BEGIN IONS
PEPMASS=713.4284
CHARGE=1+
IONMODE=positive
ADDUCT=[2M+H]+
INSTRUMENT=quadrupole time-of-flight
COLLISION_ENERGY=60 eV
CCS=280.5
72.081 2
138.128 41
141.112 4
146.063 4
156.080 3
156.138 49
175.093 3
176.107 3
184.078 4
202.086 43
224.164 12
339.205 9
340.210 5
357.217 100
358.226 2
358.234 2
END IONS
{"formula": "C21H28N2O3", "fragments": "357.217 C21H29N2O3+, 202.086 C12H12NO2+, 156.138 C9H18NO+", "groups": "amide, lactam, benzene ring, morpholine", "smiles": "CC1(C)CN(C(=O)CCCc2ccc3c(c2)CC(=O)N3)C2CCCC2O1"}
